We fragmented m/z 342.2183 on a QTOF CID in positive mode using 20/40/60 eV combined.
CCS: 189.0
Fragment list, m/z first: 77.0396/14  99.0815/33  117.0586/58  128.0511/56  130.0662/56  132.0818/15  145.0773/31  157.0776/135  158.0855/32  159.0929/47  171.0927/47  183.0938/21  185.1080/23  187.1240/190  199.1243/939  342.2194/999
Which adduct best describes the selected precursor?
[M+H]+
Formulas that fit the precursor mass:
C17H28FN3O3 (-1.3 ppm), C20H27N3O2 (+2.0 ppm), C14H29F2N3O4 (-4.7 ppm); 30 CHNOPSFCl formulas within 10 ppm
Which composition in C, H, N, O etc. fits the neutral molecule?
C20H27N3O2
Canonical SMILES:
CC(C)c1nn(-c2ccccc2)cc1CNC(=O)C1(C)CCCOC1
